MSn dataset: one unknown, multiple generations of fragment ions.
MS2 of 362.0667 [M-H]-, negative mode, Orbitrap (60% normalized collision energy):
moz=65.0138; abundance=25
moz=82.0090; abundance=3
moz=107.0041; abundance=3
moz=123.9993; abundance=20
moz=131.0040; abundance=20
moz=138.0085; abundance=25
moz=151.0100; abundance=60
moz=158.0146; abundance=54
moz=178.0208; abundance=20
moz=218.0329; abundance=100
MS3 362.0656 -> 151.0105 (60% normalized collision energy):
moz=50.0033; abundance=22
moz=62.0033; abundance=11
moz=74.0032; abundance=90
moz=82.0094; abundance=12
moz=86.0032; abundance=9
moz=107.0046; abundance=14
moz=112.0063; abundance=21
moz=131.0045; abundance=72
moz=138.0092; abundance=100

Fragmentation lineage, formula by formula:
C16H8F4N5O- -(C9H7F2N3O)-> C7HF2N2-
FORMULA: C16H9F4N5O
SMILES: N#Cc1ccc(NC(=O)c2cc3nc(C(F)F)cc(C(F)F)n3n2)cc1
